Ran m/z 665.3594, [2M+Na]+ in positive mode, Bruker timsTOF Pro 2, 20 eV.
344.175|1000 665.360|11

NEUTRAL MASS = 321.1853
FORMULA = C17H24FN3O2
FRAGMENTS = 344.175 C17H24FN3NaO2+
